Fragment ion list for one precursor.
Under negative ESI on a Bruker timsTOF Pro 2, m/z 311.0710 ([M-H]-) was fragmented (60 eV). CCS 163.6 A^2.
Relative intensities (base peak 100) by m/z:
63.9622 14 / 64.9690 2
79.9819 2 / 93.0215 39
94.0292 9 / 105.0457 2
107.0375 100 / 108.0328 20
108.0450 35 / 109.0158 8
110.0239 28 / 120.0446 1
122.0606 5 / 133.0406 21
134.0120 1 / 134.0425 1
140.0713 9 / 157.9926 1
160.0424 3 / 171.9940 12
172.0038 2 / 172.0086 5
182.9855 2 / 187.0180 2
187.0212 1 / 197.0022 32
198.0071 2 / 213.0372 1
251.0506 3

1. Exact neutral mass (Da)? 312.0780
2. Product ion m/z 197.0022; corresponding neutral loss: C6H10O2
3. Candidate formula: C13H16N2O5S
4. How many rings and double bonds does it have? 7
5. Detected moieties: carboxylic acid, methoxy, sulfonamide, pyridine, pyrrolidine
6. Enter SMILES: COc1cncc(S(=O)(=O)N2C3CCC2C(C(=O)O)C3)c1
7. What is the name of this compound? 7-[(5-methoxypyridin-3-yl)sulfonyl]-7-azabicyclo[2.2.1]heptane-2-carboxylic acid
